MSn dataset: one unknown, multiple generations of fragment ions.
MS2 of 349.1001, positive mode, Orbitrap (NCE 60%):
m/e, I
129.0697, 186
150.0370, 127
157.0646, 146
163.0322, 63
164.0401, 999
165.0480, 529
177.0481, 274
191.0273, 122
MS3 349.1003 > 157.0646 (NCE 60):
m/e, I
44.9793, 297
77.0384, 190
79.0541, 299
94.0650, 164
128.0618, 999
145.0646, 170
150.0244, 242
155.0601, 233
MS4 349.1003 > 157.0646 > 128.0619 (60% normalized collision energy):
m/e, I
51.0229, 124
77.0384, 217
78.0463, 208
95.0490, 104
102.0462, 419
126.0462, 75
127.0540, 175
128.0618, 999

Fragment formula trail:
C20H17N2O2S+ -(C9H8N2OS)-> C11H9O+ -(CHO)-> C10H8+
- Name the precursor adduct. [M+H]+
- MolecularFormula: C20H16N2O2S
- What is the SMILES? Cc1ccc2nc(NC(=O)COc3cccc4ccccc34)sc2c1
